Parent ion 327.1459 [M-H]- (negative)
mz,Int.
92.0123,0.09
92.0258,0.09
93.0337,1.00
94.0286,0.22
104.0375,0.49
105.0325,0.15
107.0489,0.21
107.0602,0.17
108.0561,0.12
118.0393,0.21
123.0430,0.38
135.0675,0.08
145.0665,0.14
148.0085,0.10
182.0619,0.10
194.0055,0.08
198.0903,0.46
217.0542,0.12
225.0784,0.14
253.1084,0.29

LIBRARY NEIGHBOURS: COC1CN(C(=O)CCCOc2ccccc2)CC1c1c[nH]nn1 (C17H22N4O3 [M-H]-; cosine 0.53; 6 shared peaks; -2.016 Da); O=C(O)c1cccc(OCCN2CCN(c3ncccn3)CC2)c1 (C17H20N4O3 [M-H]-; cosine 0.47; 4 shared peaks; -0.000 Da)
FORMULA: C17H20N4O3
SMILES: COC1CN(C(=O)c2ccccc2OC2CC2)CC1c1c[nH]nn1
INSTRUMENT: Bruker timsTOF Pro 2
COLLISION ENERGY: 60 eV
CCS: 201.8
